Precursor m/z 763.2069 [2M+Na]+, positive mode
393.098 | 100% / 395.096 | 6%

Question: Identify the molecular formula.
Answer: C20H19ClN2O3
Question: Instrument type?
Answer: Bruker timsTOF Pro 2
Question: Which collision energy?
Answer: 40 eV
Question: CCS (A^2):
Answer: 266.7
